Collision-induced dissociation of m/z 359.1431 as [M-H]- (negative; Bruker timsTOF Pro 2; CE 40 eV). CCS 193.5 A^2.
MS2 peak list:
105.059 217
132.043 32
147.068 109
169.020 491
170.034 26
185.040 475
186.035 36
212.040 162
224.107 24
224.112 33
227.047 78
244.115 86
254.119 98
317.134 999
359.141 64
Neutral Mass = 360.1508
Precursor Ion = C19H23N2O3S-
Fragments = 317.134 C17H21N2O2S-; 169.020 C7H7NO2S-; 105.059 C7H7N-
Formula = C19H24N2O3S
Rdbe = 9
Groups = amide; sulfonamide; benzene ring
Smiles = c1cc(S(=O)(=O)NC(C)CCc2ccccc2)cc(NC(C)=O)c1C
